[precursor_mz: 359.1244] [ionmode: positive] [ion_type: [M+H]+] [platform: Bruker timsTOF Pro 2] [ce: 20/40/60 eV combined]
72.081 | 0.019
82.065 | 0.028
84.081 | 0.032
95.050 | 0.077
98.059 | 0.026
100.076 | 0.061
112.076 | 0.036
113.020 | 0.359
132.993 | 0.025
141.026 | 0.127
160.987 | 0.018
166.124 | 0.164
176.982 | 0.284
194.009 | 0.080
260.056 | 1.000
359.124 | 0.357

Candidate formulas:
C18H24ClFO2S (+0.5 ppm), C16H20F2N2O3S (+2.4 ppm), C18H19ClN4O2 (-7.1 ppm), C15H22N2O6S (-7.6 ppm), C11H19ClN10S (-9.0 ppm); 101 CHNOPSFCl formulas within 10 ppm
Elemental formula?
C16H20F2N2O3S
Elemental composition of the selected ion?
C16H21F2N2O3S+
Propose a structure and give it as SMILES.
O=C(NCC1CC1)C1(NS(=O)(=O)c2cccc(F)c2F)CCCC1
